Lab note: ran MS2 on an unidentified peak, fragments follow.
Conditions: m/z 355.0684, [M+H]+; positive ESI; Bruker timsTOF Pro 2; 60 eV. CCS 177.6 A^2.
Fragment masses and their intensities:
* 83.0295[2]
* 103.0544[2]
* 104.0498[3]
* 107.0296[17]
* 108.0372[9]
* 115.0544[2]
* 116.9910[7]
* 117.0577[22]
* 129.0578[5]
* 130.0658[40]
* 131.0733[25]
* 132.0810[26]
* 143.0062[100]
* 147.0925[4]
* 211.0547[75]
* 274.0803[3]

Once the [M+H]+ adduct is accounted for, M = 355.0684 - 1.0073 = 354.0611 Da.
Entry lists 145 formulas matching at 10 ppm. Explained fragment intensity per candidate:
C9H16ClFN8S2 -0.2 ppm, 100%
C11H13F3N4O4S +0.5 ppm, 100%
C14H10ClF3N6 +1.0 ppm, 100%
C10H11F4N6O2P -1.7 ppm, 100%
C16H16ClFN2O2S +1.7 ppm, 100%
In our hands C16H16ClFN2O2S and C14H10ClF3N6 covered the product ions equally; we went with C16H16ClFN2O2S (+1.7 ppm, RDBE 9).
Annotated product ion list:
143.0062 C7H5ClF+, loss of C9H12N2O2S
132.0810 C9H10N+, loss of C7H7ClFNO2S
131.0733 C9H9N+, loss of C7H8ClFNO2S
117.0577 C8H7N+, loss of C8H10ClFNO2S
107.0296 C7H4F+, loss of C9H13ClN2O2S
Which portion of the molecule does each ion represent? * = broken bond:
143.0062 *Cc1cccc(Cl)c1F
132.0810 *c1ccc2c(c1)N(*)CCC2
131.0733 *c1ccc2c(c1)N(*)CCC2
107.0296 *Cc1cccc(*)c1F
Candidate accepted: NS(=O)(=O)c1ccc2c(c1)N(Cc1cccc(Cl)c1F)CCC2, C16H16ClFN2O2S.
